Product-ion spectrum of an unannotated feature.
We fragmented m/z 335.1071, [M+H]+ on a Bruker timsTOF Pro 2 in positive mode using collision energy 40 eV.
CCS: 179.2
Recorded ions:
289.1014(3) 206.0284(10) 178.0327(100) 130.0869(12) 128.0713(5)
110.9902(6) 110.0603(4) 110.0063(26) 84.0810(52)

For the [M+H]+ case the neutral comes to 335.1071 - 1.0073 = 334.0998 Da.
Within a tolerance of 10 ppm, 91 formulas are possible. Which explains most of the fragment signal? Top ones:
C13H19FN2O5S -0.1 ppm, 94%
C9H18N8O2S2 +1.2 ppm, 100%
C16H18N2O4S +3.3 ppm, 100%
C14H20F2N2OS2 +3.9 ppm, 86%
C14H15FN6OS -4.1 ppm, 86%
On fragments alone C16H18N2O4S and C9H18N8O2S2 are a draw. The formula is C16H18N2O4S (+3.3 ppm, RDBE 9).
Which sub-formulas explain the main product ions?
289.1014 C15H17N2O2S+, loss of formic acid (or H2O + CO) (CH2O2)
206.0284 C10H8NO2S+, loss of C6H11NO2
178.0327 C9H8NOS+, loss of C7H11NO3
130.0869 C6H12NO2+, loss of C10H7NO2S
128.0713 C6H10NO2+, loss of C10H9NO2S
110.0603 C6H8NO+, loss of C10H11NO3S
84.0810 C5H10N+, loss of C11H9NO4S; tetrahydropyridinium (piperidine type)
Verdict: (2R)-1-{2-[5-methyl-2-(thiophen-2-yl)-1,3-oxazol-4-yl]acetyl}piperidine-2-carboxylic acid, formula C16H18N2O4S, SMILES Cc1oc(-c2cccs2)nc1CC(=O)N1CCCCC1C(=O)O.
Alternative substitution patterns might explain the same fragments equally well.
